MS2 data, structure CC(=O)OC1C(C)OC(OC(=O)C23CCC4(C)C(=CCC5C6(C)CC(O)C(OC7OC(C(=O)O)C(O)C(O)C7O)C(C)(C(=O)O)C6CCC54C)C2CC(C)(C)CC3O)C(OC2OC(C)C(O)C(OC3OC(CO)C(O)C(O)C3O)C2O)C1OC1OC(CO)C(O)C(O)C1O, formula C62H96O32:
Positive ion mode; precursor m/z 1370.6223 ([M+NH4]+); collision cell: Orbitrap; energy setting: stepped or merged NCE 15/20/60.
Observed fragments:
# 质荷比	相对强度 (%)
83.049	14
111.044	34
171.065	23
189.076	100
239.092	13
317.123	31
335.134	37
